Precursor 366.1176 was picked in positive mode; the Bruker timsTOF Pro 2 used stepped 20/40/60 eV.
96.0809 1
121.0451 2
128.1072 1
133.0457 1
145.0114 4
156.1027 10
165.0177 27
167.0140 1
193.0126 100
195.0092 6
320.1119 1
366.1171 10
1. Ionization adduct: [M+H]+
2. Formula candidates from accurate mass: C11H20FN7O2S2 (-0.2 ppm), C18H20FNO4S (+1.7 ppm), C15H18F3NO6 (+4.7 ppm); 100 CHNOPSFCl formulas within 10 ppm
3. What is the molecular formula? C18H20FNO4S
4. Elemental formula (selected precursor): C18H21FNO4S+
5. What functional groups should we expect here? carboxylic acid, amide, methoxy, benzene ring, piperidine, thiophene, aryl fluoride
6. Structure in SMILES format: COCC1(C(=O)O)CCN(C(=O)c2sc3cc(F)ccc3c2C)CC1
